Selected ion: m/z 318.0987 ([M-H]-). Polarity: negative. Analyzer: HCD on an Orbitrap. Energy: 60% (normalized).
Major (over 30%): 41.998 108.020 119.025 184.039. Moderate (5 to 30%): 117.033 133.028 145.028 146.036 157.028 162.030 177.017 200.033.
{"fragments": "162.030 C7H4N3O2-, 117.033 C6H3N3-, 41.998 CNO-", "formula": "C17H13N5O2", "rdbe": "14", "class": "Organooxygen compounds / Ethers", "smiles": "[nH]1c(Oc2cnn(Cc3ccccc3)c2)nc(=O)c2ccncc12"}
